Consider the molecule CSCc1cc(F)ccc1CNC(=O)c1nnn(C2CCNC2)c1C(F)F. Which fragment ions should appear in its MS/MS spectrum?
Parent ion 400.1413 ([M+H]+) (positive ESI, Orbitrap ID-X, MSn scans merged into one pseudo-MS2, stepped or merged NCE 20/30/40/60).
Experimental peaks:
<51.0229, 6> = C4H3+;
<56.0494, 2> = C3H6N+;
<68.0493, 2> = C4H6N+;
<70.0650, 8> = C4H8N+;
<75.0228, 3> = C6H3+;
<77.0385, 4> = C6H5+;
<82.0649, 13>;
<95.0490, 13>;
<97.0447, 3> = C6H6F+;
<103.0541, 17> = C8H7+;
<105.0446, 2>;
<123.0603, 77> = C8H8F+;
<126.0912, 2>;
<153.0167, 3> = C8H6FS+;
<169.0481, 100> = C9H10FS+;
<187.0677, 6>;
<322.1219, 11>;
<400.1412, 3> = C17H21F3N5OS+
